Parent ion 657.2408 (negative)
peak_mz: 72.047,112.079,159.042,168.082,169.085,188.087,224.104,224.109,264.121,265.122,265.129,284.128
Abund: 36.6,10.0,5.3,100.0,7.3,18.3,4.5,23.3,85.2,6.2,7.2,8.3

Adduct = [2M-H]-
Neutral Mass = 329.1239
Formula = C16H18F3NO3
Fragments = 264.121 C15H16F2NO-, 168.082 C12H10N-, 72.047 C3H6NO-
Rdbe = 7
Smiles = CC(C(=O)O)C(=O)NC1CCCC1c1ccccc1C(F)(F)F
Instrument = Bruker timsTOF Pro 2
Collision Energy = 60 eV
Ccs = 240.6
